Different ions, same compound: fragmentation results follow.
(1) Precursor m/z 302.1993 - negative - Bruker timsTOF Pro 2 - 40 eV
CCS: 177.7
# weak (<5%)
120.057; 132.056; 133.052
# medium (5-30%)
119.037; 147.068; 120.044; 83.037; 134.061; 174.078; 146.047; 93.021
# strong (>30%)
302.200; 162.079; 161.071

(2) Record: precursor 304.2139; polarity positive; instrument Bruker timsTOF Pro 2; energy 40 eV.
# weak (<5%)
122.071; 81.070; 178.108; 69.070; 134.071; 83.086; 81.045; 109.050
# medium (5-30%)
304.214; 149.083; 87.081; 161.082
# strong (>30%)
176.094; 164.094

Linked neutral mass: 303.2066 from 302.1993 as [M-H]-, 303.2066 from 304.2139 as [M+H]+
{"formula": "C16H25N5O", "fragments": "from the [M+H]+ precursor, 176.094 C8H10N5+; 164.094 C7H10N5+; 161.082 C8H9N4+; 149.083 C7H9N4+; 87.081 C5H11O+", "smiles": "Cc1nc2ncnn2c(NCC2CCOC2C(C)(C)C)c1C"}
